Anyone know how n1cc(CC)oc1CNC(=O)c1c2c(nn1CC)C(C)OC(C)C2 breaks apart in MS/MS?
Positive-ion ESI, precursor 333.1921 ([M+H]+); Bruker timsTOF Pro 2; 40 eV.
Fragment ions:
moz = [110.0605,133.0764,135.0558,135.0926,137.1077,161.0711,161.1079,163.0873,179.0822,189.1032,207.1136,236.1399];
ab = [0.134,0.039,0.446,0.038,0.027,0.029,0.039,1.000,0.121,0.079,0.158,0.036];
annotation = ["C6H8NO+","C8H9N2+","C7H7N2O+","C8H11N2+","C8H13N2+","C9H9N2O+","C10H13N2+","C9H11N2O+","C9H11N2O2+","C11H13N2O+","C11H15N2O2+","C12H18N3O2+"]
CCS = 186.5
